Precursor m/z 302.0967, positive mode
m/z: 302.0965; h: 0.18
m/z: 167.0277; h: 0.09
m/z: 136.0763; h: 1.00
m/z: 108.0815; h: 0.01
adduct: [M+H]+
formula: C15H15N3O2S
smiles: Cc1csc2c(=O)n(Cc3nc4c(o3)CCCC4)cnc12
instrument: Bruker timsTOF Pro 2
collision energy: 20 eV
ccs: 171.2
